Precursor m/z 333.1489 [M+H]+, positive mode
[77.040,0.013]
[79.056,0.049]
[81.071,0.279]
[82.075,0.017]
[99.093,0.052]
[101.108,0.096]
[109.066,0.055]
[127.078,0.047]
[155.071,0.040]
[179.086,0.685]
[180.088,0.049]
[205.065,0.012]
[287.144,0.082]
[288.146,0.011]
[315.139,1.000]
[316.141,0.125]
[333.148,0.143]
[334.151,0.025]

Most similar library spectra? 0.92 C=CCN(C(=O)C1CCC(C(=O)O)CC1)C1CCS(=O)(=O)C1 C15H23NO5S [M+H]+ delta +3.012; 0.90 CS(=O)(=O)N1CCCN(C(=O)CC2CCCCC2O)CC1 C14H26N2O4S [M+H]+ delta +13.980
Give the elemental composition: C14H24N2O5S
Observed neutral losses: H2O (water) to 315.139
Which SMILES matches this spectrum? CS(=O)(=O)N1CCCN(C(=O)C2CCCC(C(=O)O)C2)CC1
Best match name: 3-(4-methanesulfonyl-1,4-diazepane-1-carbonyl)cyclohexane-1-carboxylic acid
Which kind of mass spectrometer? Bruker timsTOF Pro 2
Energy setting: stepped 20/40/60 eV
CCS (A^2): 169.4
